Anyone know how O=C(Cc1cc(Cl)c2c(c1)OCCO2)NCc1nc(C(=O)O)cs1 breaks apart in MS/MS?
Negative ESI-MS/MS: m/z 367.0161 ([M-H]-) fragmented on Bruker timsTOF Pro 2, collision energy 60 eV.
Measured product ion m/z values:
{"productMz": [70.9835,97.9942,113.0180,169.0395,179.9857,180.9698], "intensity": [6,12,100,2,3,3], "label": ["","","C4H5N2S-","","C8H3ClNO2-","C8H2ClO3-"]}
Ion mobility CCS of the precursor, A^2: 179.6
